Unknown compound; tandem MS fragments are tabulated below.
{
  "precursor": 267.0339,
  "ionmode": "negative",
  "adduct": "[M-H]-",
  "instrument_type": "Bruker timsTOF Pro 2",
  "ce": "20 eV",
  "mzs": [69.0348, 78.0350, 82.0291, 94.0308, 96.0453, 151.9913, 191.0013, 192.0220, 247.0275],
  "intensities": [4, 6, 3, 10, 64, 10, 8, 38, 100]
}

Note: [M-H]- assumed; M = 267.0339 + 1.0073 = 268.0412 Da.
A 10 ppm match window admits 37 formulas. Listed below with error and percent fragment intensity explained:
C12H10ClFN2O2 -1.1 ppm, 100%
C10H6F2N4O3 +1.4 ppm, 100%
C7H11Cl2FN6 +2.0 ppm, 100%
C8H8F4N4S +2.2 ppm, 100%
Explained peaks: C12H10ClFN2O2 ties C10H6F2N4O3. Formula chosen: C12H10ClFN2O2 (-1.1 ppm, RDBE 8).
Peak-by-peak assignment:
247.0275 C12H8ClN2O2-, loss of hydrogen fluoride (FH)
151.9913 C7H3ClNO-, loss of C5H6FNO
96.0453 C5H6NO-, loss of C7H3ClFNO
78.0350 C5H4N-, loss of C7H5ClFNO2
Substructure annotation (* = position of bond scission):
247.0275 *c1cc(Cl)ccc1NC(=O)Cc1cc(C)on1
151.9913 *C(=O)Nc1ccc(Cl)cc1*
96.0453 *Cc1cc(C)on1
The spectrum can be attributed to N-(4-chloro-2-fluorophenyl)-2-(5-methyl-1,2-oxazol-3-yl)acetamide, C12H10ClFN2O2, Cc1cc(CC(=O)Nc2ccc(Cl)cc2F)no1.
